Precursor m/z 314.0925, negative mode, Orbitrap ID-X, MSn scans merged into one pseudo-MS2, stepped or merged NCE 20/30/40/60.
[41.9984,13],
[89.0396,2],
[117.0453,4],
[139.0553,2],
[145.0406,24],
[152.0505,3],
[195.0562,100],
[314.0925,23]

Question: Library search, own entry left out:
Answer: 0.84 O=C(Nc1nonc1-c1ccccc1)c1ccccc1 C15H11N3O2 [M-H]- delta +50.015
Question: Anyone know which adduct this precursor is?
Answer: [M-H]-
Question: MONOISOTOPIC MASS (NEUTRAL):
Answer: 315.1008
Question: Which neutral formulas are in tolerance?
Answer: C14H14ClN7 (-0.5 ppm), C12H10FN9O (+1.7 ppm), C12H23Cl2NO4 (-2.0 ppm), C19H13N3O2 (-3.2 ppm); 27 CHNOPSFCl formulas within 5 ppm
Question: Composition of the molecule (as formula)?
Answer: C19H13N3O2
Question: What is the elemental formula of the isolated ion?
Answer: C19H12N3O2-
Question: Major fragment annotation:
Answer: 152.0505 C11H6N-; 145.0406 C8H5N2O-; 117.0453 C7H5N2-; 41.9984 CNO-
Question: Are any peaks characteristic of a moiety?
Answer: 41.9984 = cyanate
Question: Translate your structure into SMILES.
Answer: n1nc(NC(=O)c2ccc3ccccc3c2)oc1-c1ccccc1
